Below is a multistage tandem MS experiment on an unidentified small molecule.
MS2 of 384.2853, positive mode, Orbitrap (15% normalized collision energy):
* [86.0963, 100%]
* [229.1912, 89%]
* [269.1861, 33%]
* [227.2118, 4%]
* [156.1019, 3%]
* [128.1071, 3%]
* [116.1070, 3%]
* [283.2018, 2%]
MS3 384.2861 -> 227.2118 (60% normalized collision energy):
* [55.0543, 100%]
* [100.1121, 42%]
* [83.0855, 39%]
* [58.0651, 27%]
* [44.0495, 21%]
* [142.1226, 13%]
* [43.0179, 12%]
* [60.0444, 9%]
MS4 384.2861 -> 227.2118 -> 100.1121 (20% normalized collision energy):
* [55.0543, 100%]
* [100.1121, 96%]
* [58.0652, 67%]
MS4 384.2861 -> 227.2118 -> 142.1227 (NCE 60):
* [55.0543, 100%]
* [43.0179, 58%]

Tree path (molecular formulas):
C20H38N3O4+ -(C7H11NO3)-> C13H27N2O+ -(C7H13NO)-> C6H14N+
C20H38N3O4+ -(C7H11NO3)-> C13H27N2O+ -(C5H11N)-> C8H16NO+
1. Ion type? [M+H]+
2. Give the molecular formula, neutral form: C20H37N3O4
3. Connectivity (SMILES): CCCCC(C=O)NC(=O)C(CC(C)C)NC(=O)C(CC(C)C)NC(C)=O
4. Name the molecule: Calpain inhibitor I
